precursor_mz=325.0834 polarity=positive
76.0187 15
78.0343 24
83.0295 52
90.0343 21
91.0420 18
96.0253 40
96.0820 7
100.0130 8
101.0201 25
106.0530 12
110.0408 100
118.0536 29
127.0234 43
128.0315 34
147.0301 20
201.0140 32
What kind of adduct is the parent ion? [M+H]+. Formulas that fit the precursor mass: C10H9F5N6O (+1.0 ppm), C12H15F3N2O3S (+1.8 ppm), C9H13F5N2O5 (+5.1 ppm), C7H13F5N6OS (-9.4 ppm); 86 CHNOPSFCl formulas within 10 ppm. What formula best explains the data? C12H15F3N2O3S. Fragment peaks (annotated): 96.0820 C6H10N+, 78.0343 C5H4N+, 76.0187 C5H2N+. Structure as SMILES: CN(CC1(O)CCC1)S(=O)(=O)c1cccnc1C(F)(F)F. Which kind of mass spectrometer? Bruker timsTOF Pro 2. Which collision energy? 60 eV. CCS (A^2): 162.3.
